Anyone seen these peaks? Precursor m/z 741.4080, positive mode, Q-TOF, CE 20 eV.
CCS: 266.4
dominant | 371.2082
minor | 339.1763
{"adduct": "[2M+H]+", "formula": "C20H26N4O3", "fragments": "371.2082 C20H27N4O3+", "rdbe": "10"}
